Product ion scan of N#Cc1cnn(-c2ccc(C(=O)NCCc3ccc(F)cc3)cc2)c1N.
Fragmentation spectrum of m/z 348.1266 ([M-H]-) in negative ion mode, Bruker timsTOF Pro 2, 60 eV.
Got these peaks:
90.0095	100
91.0173	4
107.0358	4
116.0353	6
142.0404	9
145.0415	3
160.0502	2
172.0494	3
173.0520	3
